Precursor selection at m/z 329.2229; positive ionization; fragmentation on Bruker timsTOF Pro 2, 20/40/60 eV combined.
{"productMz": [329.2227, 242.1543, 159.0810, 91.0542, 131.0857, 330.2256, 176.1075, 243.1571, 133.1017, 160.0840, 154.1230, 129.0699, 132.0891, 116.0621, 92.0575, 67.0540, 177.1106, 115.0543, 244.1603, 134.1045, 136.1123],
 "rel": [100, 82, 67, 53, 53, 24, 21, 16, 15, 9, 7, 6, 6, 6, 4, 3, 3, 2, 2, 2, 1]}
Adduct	[M+H]+
Fragments	242.1543 C16H20NO+, 176.1075 C11H14NO+, 159.0810 C11H11O+, 131.0857 C10H11+, 91.0542 C7H7+
Diagnostic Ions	91.0542 = benzyl/tropylium
Formula	C20H28N2O2
Groups	amide; alcohol; tertiary amine; benzene ring; pyrrolidine
Smiles	O=C(NC1CCCC1N1CCC(O)C1)c1cccc2c1CCCC2
